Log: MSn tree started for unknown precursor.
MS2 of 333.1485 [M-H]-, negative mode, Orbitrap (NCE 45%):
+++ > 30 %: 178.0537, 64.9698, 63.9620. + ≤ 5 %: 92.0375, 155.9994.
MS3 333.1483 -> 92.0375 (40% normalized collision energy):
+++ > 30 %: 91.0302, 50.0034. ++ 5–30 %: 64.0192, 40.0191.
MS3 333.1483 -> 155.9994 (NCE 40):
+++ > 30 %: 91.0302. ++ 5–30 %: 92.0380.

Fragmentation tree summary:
C14H25N2O5S- -(C9H21O3)-> C5H4N2O2S-
FORMULA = C14H26N2O5S
SMILES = CC1(C)CCN(S(=O)(=O)N2CCOC(C)(C)C2)C(C(=O)O)C1
